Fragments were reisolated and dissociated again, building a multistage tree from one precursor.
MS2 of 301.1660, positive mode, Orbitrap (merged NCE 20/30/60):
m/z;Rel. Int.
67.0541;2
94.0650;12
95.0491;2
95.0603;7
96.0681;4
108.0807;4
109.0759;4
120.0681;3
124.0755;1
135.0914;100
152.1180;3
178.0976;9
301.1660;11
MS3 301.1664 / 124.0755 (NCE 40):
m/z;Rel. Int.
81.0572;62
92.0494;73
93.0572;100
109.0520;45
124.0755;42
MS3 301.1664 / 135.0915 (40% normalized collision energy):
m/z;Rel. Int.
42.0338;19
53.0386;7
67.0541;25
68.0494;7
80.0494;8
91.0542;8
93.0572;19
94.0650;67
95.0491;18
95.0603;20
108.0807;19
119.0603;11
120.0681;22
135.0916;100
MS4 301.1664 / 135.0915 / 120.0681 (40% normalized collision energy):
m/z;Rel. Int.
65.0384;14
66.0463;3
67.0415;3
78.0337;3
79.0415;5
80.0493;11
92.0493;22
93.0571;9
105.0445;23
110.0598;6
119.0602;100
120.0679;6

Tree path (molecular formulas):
C16H21N4O2+, minus C9H11N3O gives C7H10NO+
C16H21N4O2+, minus C8H10N2O2 gives C8H11N2+, minus CH3 gives C7H8N2+
Adduct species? [M+H]+
Give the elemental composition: C16H20N4O2
Elucidated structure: c12cn(C)nc1CCCC2NC(=O)Nc1cccc(OC)c1
